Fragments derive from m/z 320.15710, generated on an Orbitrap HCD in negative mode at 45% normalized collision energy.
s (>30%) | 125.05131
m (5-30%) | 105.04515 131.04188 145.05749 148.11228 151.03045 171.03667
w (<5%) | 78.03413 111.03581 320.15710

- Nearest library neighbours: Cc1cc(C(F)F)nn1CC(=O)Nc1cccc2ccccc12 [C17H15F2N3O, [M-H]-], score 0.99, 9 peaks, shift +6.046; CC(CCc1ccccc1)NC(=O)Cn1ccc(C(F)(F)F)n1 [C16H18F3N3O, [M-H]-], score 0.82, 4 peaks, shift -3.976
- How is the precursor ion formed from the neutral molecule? [M-H]-
- Which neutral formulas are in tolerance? C12H21F6N3 (+1.3 ppm), C10H18F3N9 (+2.0 ppm), C17H21F2N3O (-2.8 ppm), C12H24FN5O2S (+2.8 ppm), C9H23ClF3N7 (-3.7 ppm); 12 CHNOPSFCl formulas within 5 ppm
- What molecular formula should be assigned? C17H21F2N3O
- Annotate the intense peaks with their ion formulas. 145.05749 C6H7F2N2-; 131.04188 C5H5F2N2-; 125.05131 C6H6FN2-
- SMILES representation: CCC(C)c1ccc(NC(=O)Cn2nc(C(F)F)cc2C)cc1
- So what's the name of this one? N-(4-sec-butylphenyl)-2-[3-(difluoromethyl)-5-methyl-1H-pyrazol-1-yl]acetamide
